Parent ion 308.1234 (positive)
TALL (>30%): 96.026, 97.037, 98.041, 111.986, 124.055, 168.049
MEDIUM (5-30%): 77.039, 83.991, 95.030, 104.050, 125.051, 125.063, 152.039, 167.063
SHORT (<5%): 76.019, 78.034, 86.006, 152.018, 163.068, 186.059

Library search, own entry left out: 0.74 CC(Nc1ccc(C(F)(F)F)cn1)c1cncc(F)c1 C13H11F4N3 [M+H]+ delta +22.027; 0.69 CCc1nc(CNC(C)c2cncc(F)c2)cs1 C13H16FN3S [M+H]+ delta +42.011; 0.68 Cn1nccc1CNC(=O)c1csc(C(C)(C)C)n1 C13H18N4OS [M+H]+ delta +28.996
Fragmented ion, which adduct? [M+H]+
What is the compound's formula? C15H18FN3OS
Structure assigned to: 2-tert-butyl-N-[1-(5-fluoropyridin-3-yl)ethyl]-1,3-thiazole-4-carboxamide
Please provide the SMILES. C(C)(C)(C)c1nc(C(=O)NC(C)c2cncc(F)c2)cs1
MS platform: Bruker timsTOF Pro 2
CE: 60 eV
Collision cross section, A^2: 180.5
